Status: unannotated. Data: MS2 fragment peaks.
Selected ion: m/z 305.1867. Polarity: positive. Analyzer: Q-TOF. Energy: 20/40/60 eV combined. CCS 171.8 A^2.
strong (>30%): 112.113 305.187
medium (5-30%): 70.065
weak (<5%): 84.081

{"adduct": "[M+H]+", "precursor_ion": "C17H25N2O3+", "formula": "C17H24N2O3", "smiles": "C(CC)N1CCCC1C(=O)NCCc1ccc(C(=O)O)cc1"}
